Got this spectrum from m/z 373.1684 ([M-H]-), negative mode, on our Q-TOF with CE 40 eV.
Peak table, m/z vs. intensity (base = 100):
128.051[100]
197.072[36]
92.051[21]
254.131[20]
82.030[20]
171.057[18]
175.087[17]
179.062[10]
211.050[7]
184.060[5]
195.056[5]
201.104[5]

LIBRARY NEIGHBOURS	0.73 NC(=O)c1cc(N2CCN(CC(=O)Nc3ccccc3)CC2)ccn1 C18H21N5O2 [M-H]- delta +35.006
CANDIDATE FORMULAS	C22H22N4O2 (+3.7 ppm), C20H32Cl2O2 (-6.0 ppm), C17H31N2O3PS (-9.7 ppm); 79 CHNOPSFCl formulas within 10 ppm
FORMULA	C22H22N4O2
GROUPS	amide; tertiary amine; benzene ring; pyridine; piperazine
SMILES	O=C(CN1CCN(C(=O)c2ccc3ncccc3c2)CC1)Nc1ccccc1
